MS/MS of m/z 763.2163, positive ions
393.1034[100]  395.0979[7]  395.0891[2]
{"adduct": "[2M+Na]+", "neutral_mass": "370.1133", "formula": "C15H22N4O3S2", "instrument": "Bruker timsTOF Pro 2", "collision_energy": "60 eV", "ccs": "276.7"}
